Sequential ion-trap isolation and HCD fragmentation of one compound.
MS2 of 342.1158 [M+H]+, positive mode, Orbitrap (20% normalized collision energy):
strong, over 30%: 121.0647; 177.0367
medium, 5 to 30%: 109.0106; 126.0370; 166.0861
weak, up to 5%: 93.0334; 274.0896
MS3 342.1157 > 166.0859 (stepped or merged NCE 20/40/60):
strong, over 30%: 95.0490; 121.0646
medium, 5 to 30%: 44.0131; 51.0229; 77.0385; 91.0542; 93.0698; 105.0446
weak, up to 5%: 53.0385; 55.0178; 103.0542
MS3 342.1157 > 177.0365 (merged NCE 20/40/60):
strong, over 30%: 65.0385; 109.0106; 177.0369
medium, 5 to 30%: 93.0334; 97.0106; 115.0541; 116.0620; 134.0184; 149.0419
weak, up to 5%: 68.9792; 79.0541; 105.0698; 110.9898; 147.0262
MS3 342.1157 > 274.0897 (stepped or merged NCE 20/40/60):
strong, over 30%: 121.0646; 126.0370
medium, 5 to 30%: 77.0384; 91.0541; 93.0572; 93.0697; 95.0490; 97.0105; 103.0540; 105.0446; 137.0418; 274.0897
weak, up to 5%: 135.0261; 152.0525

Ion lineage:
C19H20NO3S+ -(C10H8OS)-> C9H12NO2+
C19H20NO3S+ -(C9H11NO2)-> C10H9OS+
C19H20NO3S+ -(C4H4O)-> C15H16NO2S+
formula	C19H19NO3S
smiles	CC(Oc1ccccc1)C(=O)NCC(c1ccsc1)c1ccco1
